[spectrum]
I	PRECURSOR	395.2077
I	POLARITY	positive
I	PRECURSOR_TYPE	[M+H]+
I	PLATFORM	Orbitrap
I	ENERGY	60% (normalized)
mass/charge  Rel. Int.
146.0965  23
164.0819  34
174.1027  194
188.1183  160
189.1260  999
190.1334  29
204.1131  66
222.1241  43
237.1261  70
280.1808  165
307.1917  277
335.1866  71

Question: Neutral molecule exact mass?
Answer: 394.2005
Question: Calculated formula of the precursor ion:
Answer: C22H27N4O3+
Question: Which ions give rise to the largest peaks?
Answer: 335.1866 C20H23N4O+; 307.1917 C19H23N4+; 189.1260 C11H15N3+; 188.1183 C11H14N3+; 174.1027 C10H12N3+
Question: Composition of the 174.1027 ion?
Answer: C10H12N3+
Question: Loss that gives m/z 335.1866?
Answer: C2H4O2
Question: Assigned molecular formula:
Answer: C22H26N4O3
Question: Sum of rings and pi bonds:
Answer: 12
Question: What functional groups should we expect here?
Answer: ester, amide, methoxy, benzene ring, pyridine, pyrazole
Question: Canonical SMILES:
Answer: COC(=O)C(Cc1ccccc1)NC(=O)c1cc(C(C)C)nc2c1c(C)nn2C
Question: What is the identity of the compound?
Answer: EiM08-20278
